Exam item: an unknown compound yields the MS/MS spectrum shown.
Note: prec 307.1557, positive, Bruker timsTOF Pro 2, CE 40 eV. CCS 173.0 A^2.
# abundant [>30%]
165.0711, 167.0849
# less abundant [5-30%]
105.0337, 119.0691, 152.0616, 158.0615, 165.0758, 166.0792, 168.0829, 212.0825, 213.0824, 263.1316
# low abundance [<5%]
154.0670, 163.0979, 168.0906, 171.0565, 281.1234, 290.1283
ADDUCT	[M+H]+
FORMULA	C18H18N4O
SMILES	Cn1ccc(NC(=O)NC(c2ccccc2)c2ccccc2)n1
NAME	1-(diphenylmethyl)-3-(1-methyl-1H-pyrazol-3-yl)urea
